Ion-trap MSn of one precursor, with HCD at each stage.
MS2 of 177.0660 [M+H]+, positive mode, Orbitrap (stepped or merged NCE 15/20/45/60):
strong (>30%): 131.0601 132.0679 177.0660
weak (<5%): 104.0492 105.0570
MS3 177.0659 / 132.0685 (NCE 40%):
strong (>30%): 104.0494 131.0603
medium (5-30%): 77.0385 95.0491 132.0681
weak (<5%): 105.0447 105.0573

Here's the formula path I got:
C9H9N2O2+, minus CHO2 gives C8H8N2+
Determine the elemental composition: C9H8N2O2. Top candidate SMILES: O=C(O)Cc1ccc2nc[nH]c2c1.
